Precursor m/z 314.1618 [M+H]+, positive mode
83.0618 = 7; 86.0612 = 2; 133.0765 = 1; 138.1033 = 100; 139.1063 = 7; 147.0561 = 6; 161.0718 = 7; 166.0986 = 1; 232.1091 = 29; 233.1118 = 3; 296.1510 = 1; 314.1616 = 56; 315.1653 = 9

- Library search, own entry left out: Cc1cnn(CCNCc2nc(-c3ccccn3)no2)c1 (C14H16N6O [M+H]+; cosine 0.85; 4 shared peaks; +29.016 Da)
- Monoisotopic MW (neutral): 313.1539
- Formula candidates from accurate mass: C16H19N5O2 (+2.1 ppm), C13H23N5O2S (-8.7 ppm), C11H17F2N9 (-9.5 ppm); 28 CHNOPSFCl formulas within 10 ppm
- What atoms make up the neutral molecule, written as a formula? C16H19N5O2
- Assigned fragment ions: 232.1091 C12H14N3O2+; 161.0718 C9H9N2O+; 147.0561 C8H7N2O+; 138.1033 C7H12N3+; 83.0618 C4H7N2+
- Give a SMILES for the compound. Cc1cnn(CCNCC(=O)N2CC(=O)Nc3ccccc32)c1
- Instrument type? Bruker timsTOF Pro 2
- Energy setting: 20 eV
- Collision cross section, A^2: 176.9
